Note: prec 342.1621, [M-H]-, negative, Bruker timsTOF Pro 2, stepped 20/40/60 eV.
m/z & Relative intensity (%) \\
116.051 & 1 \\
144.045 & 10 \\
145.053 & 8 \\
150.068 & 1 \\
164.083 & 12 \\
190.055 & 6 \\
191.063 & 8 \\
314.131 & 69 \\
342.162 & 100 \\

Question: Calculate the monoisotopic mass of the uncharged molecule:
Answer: 343.1696
Question: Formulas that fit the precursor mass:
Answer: C19H22FN3O2 (-0.7 ppm), C10H25N5O8 (-2.7 ppm), C13H27ClFN3O4 (+5.7 ppm), C15H28ClF2NO3 (-9.3 ppm), C14H28ClF2N3S (+9.7 ppm); 43 CHNOPSFCl formulas within 10 ppm
Question: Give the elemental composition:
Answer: C19H22FN3O2
Question: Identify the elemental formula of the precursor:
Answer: C19H21FN3O2-
Question: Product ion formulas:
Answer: 314.131 C17H17FN3O2-, 191.063 C10H8FN2O-, 144.045 C9H6NO-
Question: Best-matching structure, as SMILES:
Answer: Cc1c(NC(=O)C2CCN(C3CC3)CC2)noc1-c1ccccc1F
